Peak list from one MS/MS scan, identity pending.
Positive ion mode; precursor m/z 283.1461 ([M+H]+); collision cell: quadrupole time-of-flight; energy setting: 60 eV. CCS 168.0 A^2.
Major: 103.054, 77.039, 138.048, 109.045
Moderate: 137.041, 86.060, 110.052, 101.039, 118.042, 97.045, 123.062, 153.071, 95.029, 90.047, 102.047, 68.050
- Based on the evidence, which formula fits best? C14H19FN2O3
- Enter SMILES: COc1ccc(F)cc1C(C)NC(=O)C1CC(O)CN1
